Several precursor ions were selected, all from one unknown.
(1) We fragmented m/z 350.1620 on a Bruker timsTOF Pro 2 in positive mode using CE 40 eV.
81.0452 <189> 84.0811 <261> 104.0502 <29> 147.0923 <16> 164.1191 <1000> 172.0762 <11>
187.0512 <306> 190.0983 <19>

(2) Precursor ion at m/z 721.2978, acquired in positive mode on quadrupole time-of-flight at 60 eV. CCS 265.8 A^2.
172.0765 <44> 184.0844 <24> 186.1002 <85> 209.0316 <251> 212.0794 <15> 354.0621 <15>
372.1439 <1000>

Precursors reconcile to 349.1547 from 350.1620 as [M+H]+, 349.1543 from 721.2978 as [2M+Na]+.
Neutral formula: C19H19N5O2
Propose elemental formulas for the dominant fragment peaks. from the [M+H]+ precursor, 187.0512 C10H7N2O2+; 164.1191 C9H14N3+; 84.0811 C5H10N+; 81.0452 C4H5N2+
Structure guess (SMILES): c1(-n2cc(O)c(C(=O)N3CCCCC3c3ncccn3)n2)ccccc1
